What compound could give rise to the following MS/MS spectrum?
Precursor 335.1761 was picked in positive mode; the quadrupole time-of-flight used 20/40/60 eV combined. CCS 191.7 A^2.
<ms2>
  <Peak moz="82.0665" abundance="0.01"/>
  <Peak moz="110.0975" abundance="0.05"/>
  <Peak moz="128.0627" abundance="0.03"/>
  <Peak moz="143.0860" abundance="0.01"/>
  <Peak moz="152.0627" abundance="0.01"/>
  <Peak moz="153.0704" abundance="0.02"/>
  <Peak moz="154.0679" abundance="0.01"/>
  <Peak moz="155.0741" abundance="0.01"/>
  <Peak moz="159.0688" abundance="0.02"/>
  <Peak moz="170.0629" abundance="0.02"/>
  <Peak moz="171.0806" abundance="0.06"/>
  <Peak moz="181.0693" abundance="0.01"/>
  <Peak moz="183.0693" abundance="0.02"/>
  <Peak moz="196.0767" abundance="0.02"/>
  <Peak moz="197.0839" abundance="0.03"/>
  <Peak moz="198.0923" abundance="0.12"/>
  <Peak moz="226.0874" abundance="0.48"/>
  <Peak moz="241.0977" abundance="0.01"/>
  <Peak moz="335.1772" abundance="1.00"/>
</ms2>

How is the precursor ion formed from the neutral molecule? [M+H]+
Proposed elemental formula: C21H22N2O2
Which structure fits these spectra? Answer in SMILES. C1CC2CCC1N(C(=O)c1cncc(-c3ccc4c(c3)CCO4)c1)C2
